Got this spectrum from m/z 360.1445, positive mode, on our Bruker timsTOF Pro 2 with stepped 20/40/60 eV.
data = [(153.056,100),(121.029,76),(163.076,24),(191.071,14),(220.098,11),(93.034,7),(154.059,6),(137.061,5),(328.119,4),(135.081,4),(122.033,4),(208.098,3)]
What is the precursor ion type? [M+H]+
Give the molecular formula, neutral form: C19H21NO6
Deduce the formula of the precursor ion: C19H22NO6+
Can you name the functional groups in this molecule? ester; amide; methoxy; benzene ring; furan
Structure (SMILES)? COC(=O)c1cc(CNC(=O)C2COc3cc(OC)ccc3C2)oc1C
